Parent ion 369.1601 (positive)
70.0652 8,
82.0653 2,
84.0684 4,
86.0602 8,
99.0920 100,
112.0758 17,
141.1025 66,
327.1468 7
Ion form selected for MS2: [M+H]+. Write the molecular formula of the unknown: C16H24N4O4S. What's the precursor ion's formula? C16H25N4O4S+. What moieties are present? amide; tertiary amine; sulfonamide; benzene ring; piperazine. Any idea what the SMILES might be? CC(=O)N1CCN(CC(=O)Nc2cc(S(N)(=O)=O)cc(C)c2C)CC1. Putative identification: 2-(4-acetylpiperazin-1-yl)-N-(2,3-dimethyl-5-sulfamoylphenyl)acetamide. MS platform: Bruker timsTOF Pro 2. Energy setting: 40 eV. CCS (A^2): 193.7.
